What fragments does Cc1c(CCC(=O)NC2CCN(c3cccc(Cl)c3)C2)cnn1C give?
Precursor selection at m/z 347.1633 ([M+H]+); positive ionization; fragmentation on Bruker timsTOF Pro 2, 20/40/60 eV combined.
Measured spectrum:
M/Z | int | annotation
109.0769 | 76 | C6H9N2+
111.0006 | 3 | C6H4Cl+
138.0112 | 5 | C7H5ClN+
151.0876 | 9 | 
180.0583 | 25 | C10H11ClN+
197.0850 | 10 | C10H14ClN2+
347.1640 | 100 | C18H24ClN4O+
